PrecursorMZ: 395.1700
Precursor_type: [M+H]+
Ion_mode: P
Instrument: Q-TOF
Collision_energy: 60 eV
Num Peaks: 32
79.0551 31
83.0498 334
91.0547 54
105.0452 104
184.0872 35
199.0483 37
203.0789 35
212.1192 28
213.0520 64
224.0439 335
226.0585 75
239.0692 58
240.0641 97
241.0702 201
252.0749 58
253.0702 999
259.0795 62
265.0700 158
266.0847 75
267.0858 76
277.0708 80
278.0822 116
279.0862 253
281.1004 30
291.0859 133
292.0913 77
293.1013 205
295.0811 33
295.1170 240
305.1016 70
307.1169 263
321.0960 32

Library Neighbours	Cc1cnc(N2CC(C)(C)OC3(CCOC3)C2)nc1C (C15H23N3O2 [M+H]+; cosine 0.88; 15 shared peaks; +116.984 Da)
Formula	C19H21F3N4O2
Fragments	253.0702 C11H8F3N4+; 224.0439 C10H5F3N3+; 83.0498 C5H7O+
Groups	pyridine; morpholine; pyrimidine; trifluoromethyl
Smiles	CC1(C)CN(c2cc(C(F)(F)F)nc(-c3cccnc3)n2)CC2(CCOC2)O1
